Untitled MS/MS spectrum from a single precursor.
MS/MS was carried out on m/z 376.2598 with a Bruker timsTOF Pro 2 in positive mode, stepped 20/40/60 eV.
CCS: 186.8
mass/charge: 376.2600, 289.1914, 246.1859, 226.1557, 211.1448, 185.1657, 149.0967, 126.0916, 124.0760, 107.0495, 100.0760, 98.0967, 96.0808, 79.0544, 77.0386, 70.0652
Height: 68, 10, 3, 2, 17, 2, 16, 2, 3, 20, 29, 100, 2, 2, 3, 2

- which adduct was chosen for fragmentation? [M+H]+
- Monoisotopic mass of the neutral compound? 375.2522
- Which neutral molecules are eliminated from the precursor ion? C4H9NO (morpholine) to 289.1914
- Formula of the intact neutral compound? C21H33N3O3
- Substructure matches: tertiary amine; urea; benzene ring; piperidine; morpholine
- Assigned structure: CC(C)Oc1cccc(CNC(=O)N2CCC(CN3CCOCC3)CC2)c1
